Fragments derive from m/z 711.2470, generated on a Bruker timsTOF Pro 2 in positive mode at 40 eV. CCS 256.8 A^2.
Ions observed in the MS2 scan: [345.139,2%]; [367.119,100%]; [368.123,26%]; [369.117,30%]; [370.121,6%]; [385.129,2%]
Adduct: [2M+Na]+. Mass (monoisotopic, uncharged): 344.1292. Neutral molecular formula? C19H21ClN2O2.
